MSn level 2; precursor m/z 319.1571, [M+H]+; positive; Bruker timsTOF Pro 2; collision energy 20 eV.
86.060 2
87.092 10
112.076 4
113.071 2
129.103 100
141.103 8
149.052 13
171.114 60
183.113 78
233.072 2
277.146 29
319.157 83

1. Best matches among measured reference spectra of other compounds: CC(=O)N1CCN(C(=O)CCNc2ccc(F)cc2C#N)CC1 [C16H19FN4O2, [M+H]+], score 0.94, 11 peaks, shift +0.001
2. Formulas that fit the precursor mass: C16H19FN4O2 (+1.9 ppm), C15H24ClFN2O2 (-3.8 ppm), C12H25ClF2N2O3 (-7.4 ppm); 37 CHNOPSFCl formulas within 10 ppm
3. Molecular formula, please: C16H19FN4O2
4. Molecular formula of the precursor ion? C16H20FN4O2+
5. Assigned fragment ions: 277.146 C14H18FN4O+; 183.113 C9H15N2O2+; 171.114 C8H15N2O2+; 149.052 C8H6FN2+; 129.103 C6H13N2O+
6. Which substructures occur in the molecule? amide, aniline nitrogen, nitrile, benzene ring, piperazine, aryl fluoride
7. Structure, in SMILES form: C(CNc1ccc(C#N)cc1F)C(=O)N1CCN(C(C)=O)CC1
